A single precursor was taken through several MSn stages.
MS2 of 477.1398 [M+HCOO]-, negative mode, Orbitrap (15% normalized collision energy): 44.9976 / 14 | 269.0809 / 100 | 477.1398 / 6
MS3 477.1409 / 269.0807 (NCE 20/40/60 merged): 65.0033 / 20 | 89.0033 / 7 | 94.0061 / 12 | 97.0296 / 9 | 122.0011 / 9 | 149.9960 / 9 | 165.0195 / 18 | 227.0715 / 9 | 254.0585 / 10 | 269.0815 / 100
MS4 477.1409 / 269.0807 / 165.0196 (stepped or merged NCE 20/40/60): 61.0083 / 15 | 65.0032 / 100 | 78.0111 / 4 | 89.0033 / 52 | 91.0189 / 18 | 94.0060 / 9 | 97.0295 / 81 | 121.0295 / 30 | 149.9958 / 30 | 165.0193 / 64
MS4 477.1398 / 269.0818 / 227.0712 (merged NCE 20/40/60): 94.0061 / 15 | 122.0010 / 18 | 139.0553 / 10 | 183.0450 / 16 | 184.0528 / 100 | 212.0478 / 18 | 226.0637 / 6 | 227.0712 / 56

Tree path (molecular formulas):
C23H25O11-, minus C7H12O7 gives C16H13O4-, minus C8H8 gives C8H5O4-
C23H25O11-, minus C7H12O7 gives C16H13O4-, minus C2H2O gives C14H11O3-
Q: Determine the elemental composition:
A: C22H24O9
Q: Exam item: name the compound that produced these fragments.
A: 5-MethoxyPinocembroside
Q: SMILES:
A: COc1cc(OC2OC(CO)C(O)C(O)C2O)cc2c1C(=O)CC(c1ccccc1)O2
